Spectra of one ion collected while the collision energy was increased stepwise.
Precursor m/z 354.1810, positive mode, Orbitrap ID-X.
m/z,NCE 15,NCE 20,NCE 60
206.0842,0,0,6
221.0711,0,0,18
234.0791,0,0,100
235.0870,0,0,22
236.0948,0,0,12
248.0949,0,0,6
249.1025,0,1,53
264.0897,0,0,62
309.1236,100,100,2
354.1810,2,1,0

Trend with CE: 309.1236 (C18H17N2O3+) dominant early, 234.0791 (C15H10N2O+) dominant late.
Give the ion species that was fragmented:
[M+H]+
Based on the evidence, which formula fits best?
C20H23N3O3
Which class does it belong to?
Phenylpyridines
Enter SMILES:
COc1cc(-c2cn(C)c(=O)c3cnccc23)cc(OC)c1CN(C)C
